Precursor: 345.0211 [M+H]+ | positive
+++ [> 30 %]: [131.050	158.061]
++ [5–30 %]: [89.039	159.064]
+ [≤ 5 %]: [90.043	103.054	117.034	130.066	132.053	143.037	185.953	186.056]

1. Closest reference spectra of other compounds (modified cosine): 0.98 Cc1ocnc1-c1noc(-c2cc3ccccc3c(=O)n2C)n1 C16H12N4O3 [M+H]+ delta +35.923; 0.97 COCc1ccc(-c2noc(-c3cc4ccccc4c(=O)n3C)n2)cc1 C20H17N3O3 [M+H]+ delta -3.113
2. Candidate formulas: C15H9ClN4O2S (+1.0 ppm), C14H11Cl2F5 (-5.7 ppm), C22H10Cl2 (-6.2 ppm), C12H9FN2O7S (+6.9 ppm); 143 CHNOPSFCl formulas within 10 ppm
3. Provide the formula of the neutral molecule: C15H9ClN4O2S
4. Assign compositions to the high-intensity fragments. 158.061 C10H8NO+; 130.066 C9H8N+
5. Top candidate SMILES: o1nc(-c2ncsc2Cl)nc1-c1cc2ccccc2c(=O)n1C
6. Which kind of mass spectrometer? Bruker timsTOF Pro 2
7. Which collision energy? 40 eV
8. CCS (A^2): 177.3
